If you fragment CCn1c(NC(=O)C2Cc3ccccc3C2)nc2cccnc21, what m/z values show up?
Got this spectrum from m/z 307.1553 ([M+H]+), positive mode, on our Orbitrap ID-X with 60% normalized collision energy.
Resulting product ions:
91.0539	6
115.0540	18
117.0697	87
135.0664	100
163.0979	36
